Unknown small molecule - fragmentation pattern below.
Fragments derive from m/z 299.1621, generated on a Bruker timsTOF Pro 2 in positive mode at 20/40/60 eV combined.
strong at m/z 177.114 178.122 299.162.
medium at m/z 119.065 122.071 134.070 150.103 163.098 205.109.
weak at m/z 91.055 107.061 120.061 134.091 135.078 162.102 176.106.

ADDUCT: [M+H]+
FORMULA: C15H18N6O
SMILES: Cc1nccc(C(=O)N2CCc3nnc(N(C)C)cc3C2)n1
